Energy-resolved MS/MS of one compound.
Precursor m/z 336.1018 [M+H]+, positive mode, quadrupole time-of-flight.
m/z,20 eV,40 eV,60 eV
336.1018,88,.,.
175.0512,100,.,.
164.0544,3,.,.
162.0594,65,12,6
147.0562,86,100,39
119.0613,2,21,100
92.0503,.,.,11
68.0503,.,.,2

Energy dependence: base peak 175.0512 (C9H7N2O2+) at low CE -> 119.0613 (C7H7N2+) at high CE.
{"formula": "C15H17N3O4S", "smiles": "O=C(Cn1c(=O)[nH]c2ccccc21)N1CC2CCS(=O)(=O)C2C1"}
